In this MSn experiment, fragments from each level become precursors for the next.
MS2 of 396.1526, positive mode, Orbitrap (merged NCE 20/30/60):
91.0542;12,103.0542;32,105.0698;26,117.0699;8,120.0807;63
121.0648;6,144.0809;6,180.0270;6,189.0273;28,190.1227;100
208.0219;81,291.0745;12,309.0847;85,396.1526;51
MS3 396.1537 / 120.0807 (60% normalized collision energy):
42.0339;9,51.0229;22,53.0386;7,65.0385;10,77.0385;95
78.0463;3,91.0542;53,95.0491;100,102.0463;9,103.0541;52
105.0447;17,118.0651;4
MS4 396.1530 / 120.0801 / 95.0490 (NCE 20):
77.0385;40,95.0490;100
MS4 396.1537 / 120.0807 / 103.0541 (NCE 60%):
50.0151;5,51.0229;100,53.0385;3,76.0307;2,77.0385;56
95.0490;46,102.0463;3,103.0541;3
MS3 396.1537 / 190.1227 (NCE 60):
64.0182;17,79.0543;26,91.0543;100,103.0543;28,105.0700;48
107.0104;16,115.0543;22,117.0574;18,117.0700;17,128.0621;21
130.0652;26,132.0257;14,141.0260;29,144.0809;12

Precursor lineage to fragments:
C19H21F3N3O3+, minus C11H11F3N2O3 gives C8H10N+, minus H3N gives C8H7+
C19H21F3N3O3+, minus C7H5F3N2O2 gives C12H16NO+
Question: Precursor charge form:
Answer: [M+H]+
Question: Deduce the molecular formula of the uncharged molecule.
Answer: C19H20F3N3O3
Question: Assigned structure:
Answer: O=C(NC(CN1CCOCC1)c1ccccc1)c1cc(C(F)(F)F)c[nH]c1=O
